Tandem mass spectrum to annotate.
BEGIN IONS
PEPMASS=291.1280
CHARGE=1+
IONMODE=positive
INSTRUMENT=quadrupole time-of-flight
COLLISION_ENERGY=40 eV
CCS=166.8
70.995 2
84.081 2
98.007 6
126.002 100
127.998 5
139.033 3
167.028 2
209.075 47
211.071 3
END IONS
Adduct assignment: [M+H]+
Anyone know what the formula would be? C14H18N4OS
Output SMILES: Cc1cnn(CC2CCCN2C(=O)c2scnc2C)c1
